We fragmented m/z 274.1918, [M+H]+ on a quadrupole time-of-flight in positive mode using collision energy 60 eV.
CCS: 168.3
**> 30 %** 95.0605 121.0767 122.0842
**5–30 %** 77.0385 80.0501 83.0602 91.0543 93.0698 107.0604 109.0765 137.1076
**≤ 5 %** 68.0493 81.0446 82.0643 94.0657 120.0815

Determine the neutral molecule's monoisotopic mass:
273.1841
State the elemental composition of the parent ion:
C16H24N3O+
Q: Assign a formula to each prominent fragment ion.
122.0842 C7H10N2+, 121.0767 C7H9N2+, 95.0605 C5H7N2+, 93.0698 C7H9+, 77.0385 C6H5+
Give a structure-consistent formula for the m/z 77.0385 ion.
C6H5+
Proposed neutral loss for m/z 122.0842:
C9H14NO
Which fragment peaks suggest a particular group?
91.0543 = benzyl/tropylium, 77.0385 = phenyl
Best-fit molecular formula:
C16H23N3O
In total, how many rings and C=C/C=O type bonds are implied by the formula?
7
What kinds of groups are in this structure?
alcohol, secondary amine, benzene ring, pyrazole
SMILES:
CC(C)(C)c1n[nH]cc1CNCc1ccccc1CO
Name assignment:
[2-({[(3-tert-butyl-1H-pyrazol-4-yl)methyl]amino}methyl)phenyl]methanol
